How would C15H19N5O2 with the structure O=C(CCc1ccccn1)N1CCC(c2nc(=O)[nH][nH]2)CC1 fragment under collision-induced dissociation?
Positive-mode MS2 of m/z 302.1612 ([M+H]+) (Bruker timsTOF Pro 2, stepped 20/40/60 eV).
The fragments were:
strong (>30%): 106.066 [C7H8N+] 134.061 [C8H8NO+]
medium (5-30%): 78.035 [C5H4N+]
weak (<5%): 302.162 [C15H20N5O2+]
